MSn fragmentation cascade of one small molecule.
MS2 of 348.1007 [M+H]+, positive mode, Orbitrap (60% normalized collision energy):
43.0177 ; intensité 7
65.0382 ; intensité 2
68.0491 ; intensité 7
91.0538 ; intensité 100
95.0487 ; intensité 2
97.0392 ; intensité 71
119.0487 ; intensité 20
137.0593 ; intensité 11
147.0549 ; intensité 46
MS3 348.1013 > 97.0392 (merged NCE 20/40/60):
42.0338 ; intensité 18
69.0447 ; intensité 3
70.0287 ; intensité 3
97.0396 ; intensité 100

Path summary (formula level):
C16H18N3O4S+ -(C12H13NO3S)-> C4H5N2O+
{"formula": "C16H17N3O4S", "smiles": "CC(=O)c1ccc(S(=O)(=O)N2CCC(Oc3ncccn3)C2)cc1"}
